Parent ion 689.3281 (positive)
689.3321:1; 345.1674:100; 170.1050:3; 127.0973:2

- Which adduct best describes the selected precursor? [2M+H]+
- Identify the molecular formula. C16H20N6O3
- Which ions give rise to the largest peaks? 345.1674 C16H21N6O3+; 170.1050 C6H12N5O+
- Please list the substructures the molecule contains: lactam, urea, benzene ring
- Tentative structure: CCn1cnnc1CNC(=O)NC(C)c1ccc2c(c1)NC(=O)CO2
- Which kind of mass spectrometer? Bruker timsTOF Pro 2
- CE: 20 eV
- CCS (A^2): 237.2
